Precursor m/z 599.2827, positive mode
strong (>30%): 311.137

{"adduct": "[2M+Na]+", "formula": "C16H20N2O3", "fragments": "311.137 C16H20N2NaO3+", "instrument": "Bruker timsTOF Pro 2", "collision_energy": "20/40/60 eV combined", "ccs": "236.4"}
